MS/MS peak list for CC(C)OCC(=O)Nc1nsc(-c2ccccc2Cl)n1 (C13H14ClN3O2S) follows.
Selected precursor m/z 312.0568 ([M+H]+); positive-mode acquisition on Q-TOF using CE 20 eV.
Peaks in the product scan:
154.972 ... 3, 212.005 ... 21 "C8H7ClN3S+", 252.000 ... 100 "C10H7ClN3OS+", 254.052 ... 2 "C11H13ClN3S+", 270.010 ... 90 "C10H9ClN3O2S+", 312.058 ... 14 "C13H15ClN3O2S+"
